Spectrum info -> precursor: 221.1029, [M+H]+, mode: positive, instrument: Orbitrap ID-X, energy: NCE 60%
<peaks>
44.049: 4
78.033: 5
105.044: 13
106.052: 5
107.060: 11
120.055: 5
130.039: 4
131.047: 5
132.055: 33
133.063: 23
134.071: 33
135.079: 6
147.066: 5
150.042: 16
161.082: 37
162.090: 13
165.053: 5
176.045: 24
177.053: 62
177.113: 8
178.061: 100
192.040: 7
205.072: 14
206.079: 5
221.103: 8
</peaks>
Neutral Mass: 220.0960
Candidate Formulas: C10H20OS2 (+0.3 ppm), C10H12N4O2 (-1.8 ppm), C5H13ClN8 (+2.1 ppm); 5 CHNOPSFCl formulas within 5 ppm
Formula: C10H12N4O2
Fragments: 178.061 C8H8N3O2+; 177.053 C8H7N3O2+; 161.082 C8H9N4+; 134.071 C7H8N3+; 132.055 C7H6N3+
Smiles: N(C)(C)c1ncnc2c1cc(C(=O)O)n2C
